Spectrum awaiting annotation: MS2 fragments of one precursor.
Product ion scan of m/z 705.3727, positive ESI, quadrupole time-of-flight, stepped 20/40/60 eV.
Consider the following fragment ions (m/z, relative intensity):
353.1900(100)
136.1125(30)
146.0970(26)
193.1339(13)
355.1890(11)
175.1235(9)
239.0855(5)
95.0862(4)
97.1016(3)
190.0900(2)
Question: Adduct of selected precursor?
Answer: [2M+H]+
Question: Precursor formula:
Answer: C36H57N4O6S2+
Question: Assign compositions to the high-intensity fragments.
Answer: 193.1339 C11H17N2O+, 146.0970 C10H12N+, 136.1125 C9H14N+
Question: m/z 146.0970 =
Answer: C10H12N+
Question: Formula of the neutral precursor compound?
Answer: C18H28N2O3S
Question: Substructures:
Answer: amide; sulfonamide; benzene ring
Question: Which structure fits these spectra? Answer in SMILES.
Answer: c1(C)cc(C)c(NC(=O)CNS(=O)(=O)CC2CCCCC2)c(C)c1
Question: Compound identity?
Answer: 2-(cyclohexylmethanesulfonamido)-N-(2,4,6-trimethylphenyl)acetamide
